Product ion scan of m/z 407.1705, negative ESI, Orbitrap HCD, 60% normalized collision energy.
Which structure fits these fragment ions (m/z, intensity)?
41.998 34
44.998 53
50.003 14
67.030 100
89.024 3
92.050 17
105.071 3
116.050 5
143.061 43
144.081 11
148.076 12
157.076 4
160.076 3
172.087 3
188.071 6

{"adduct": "[M+HCOO]-", "diagnostic_ions": "41.998 = cyanate", "formula": "C21H22N4O2", "smiles": "Cc1cc(C)cc(C(=O)NCC(=O)NCc2ccccc2-n2ccnc2)c1"}
